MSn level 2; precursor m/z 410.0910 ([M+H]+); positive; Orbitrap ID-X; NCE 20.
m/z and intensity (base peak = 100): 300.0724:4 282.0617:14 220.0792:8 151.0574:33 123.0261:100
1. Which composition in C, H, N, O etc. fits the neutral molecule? C19H23NO3S3
2. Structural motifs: amide; thiophene
3. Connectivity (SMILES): O=C(N1CCC(c2cccs2)S(=O)(=O)CC1)C1(c2cccs2)CCCC1
